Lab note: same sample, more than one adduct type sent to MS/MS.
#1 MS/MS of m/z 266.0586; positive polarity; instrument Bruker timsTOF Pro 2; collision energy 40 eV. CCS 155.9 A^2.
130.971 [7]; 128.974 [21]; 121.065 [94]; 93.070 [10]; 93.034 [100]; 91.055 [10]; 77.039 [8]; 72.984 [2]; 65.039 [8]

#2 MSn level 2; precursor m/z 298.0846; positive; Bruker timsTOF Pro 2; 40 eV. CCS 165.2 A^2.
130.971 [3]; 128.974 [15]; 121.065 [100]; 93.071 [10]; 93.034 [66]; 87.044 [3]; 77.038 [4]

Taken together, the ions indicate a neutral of 297.0775 from 266.0586 as [M+H-CH3OH]+; 297.0773 from 298.0846 as [M+H]+.
Which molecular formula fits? C14H16ClNO4. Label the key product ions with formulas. from the [M+H]+ precursor, 128.974 C5H2ClO2+; 121.065 C8H9O+; 93.071 C7H9+; 93.034 C6H5O+; 77.038 C6H5+. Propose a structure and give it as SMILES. COC(=O)C1C2CCC(C2)C1NC(=O)c1ccc(Cl)o1.
